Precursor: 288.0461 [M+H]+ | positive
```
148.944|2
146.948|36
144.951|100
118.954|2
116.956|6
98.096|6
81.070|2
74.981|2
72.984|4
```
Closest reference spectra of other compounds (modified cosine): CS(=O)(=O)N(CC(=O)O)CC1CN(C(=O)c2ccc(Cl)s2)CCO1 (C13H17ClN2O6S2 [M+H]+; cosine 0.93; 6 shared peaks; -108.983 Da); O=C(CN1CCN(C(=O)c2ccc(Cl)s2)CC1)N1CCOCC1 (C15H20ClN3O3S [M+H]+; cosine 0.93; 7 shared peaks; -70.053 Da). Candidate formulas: C12H14ClNO3S (+1.9 ppm), C13H7ClFN5 (+5.0 ppm), C8H12F3N3OS2 (+5.0 ppm); 46 CHNOPSFCl formulas within 10 ppm. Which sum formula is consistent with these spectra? C12H14ClNO3S. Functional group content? carboxylic acid; amide; piperidine; thiophene; aryl chloride. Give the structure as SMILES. Clc1ccc(C(=O)N2CC(C(=O)O)CCC2C)s1. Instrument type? Bruker timsTOF Pro 2. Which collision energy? 40 eV. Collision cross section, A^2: 159.0.
